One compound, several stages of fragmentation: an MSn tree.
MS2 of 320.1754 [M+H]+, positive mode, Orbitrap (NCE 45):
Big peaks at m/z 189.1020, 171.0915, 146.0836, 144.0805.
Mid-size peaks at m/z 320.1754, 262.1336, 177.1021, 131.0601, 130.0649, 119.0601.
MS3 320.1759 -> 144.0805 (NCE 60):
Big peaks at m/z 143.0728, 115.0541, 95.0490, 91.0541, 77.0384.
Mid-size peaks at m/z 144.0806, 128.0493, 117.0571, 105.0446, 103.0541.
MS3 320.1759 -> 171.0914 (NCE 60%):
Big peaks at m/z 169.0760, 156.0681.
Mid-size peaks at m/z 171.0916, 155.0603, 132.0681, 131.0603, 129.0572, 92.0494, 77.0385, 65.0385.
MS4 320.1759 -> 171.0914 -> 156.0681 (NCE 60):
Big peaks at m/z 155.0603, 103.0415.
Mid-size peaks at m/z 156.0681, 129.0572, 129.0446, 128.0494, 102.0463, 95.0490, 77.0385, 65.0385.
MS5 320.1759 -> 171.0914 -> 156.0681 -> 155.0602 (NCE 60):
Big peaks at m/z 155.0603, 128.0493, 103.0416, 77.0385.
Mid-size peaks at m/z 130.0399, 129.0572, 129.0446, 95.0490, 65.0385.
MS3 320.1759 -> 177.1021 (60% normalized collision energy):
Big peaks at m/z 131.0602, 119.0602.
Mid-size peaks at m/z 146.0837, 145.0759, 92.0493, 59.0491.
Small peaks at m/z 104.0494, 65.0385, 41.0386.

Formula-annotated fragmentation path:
C20H22N3O+ -(C10H12N2O)-> C10H10N+
C20H22N3O+ -(C9H11NO)-> C11H11N2+ -(CH3)-> C10H8N2+ -(H)-> C10H7N2+
C20H22N3O+ -(C10H9N)-> C10H13N2O+
1. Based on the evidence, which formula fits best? C20H21N3O
2. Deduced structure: Cc1[nH]c2ccccc2c1Cc1nc2ccccc2n1CC(C)O
